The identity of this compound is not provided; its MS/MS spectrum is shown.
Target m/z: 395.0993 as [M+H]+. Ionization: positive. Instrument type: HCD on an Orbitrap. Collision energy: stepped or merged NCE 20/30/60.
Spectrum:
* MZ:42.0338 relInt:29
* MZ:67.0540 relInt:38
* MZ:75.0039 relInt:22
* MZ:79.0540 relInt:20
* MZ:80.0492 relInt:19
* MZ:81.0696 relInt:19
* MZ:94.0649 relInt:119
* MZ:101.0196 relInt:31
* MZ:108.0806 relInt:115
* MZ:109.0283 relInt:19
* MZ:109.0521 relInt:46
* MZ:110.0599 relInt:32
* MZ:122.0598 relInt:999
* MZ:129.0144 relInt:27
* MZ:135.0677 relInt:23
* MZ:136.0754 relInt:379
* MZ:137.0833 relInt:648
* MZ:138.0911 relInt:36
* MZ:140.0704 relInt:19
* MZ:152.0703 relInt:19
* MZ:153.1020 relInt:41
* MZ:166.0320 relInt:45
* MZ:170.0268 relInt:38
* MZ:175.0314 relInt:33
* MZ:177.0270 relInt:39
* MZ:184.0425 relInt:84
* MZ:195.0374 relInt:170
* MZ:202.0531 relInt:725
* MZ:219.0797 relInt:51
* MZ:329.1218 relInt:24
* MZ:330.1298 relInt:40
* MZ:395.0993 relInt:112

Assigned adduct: [M+H]+. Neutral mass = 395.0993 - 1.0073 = 394.0920 Da.
Accurate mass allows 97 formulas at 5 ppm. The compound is C14H17F3N4O4S (-0.6 ppm, 7 rings plus double bonds).
Reading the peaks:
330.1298 C14H17F3N4O2+, loss of HO2S
219.0797 C8H15N2O3S+, loss of C6H3F3N2O
202.0531 C8H12NO3S+, loss of C6H6F3N3O
184.0425 C8H10NO2S+, loss of C6H8F3N3O2
153.1020 C8H13N2O+, loss of C6H5F3N2O3S
136.0754 C8H10NO+, loss of C6H8F3N3O3S
122.0598 C7H8NO+, loss of C7H10F3N3O3S
108.0806 C7H10N+, loss of C7H8F3N3O4S
94.0649 C6H8N+, loss of C8H10F3N3O4S
Annotated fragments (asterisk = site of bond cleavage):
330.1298 *CCC(C(=O)NC)C1(*)CN(C(=O)c2n[nH]c(C(F)(F)F)c2C)C1
219.0797 *N1CC2(C1)C(C(=O)NC)CCS2(=O)=O
202.0531 *CC1(C*)C(C(=O)NC)CCS1(=O)=O
Formula C14H17F3N4O4S - structure CNC(=O)C1CCS(=O)(=O)C12CN(C(=O)c1n[nH]c(C(F)(F)F)c1C)C2.
